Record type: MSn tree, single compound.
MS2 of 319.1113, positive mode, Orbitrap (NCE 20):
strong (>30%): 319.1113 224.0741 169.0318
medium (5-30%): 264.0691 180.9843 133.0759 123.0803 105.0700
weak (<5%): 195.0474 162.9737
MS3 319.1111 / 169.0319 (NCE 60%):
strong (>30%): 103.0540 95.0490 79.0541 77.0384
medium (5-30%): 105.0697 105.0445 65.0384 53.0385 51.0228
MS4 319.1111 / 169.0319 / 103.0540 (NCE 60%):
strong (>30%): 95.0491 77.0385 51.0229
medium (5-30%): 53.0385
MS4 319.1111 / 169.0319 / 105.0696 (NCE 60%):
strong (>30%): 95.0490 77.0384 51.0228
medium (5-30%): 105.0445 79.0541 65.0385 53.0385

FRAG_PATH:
C16H19N2O3S+, minus C8H10N2O gives C8H9O2S+, minus H2O2S gives C8H7+
C16H19N2O3S+, minus C8H10N2O gives C8H9O2S+, minus O2S gives C8H9+
{"adduct": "[M+H]+", "formula": "C16H18N2O3S", "smiles": "Cc1ccc(C)c(S(=O)(=O)N2CC(Oc3ccncc3)C2)c1"}
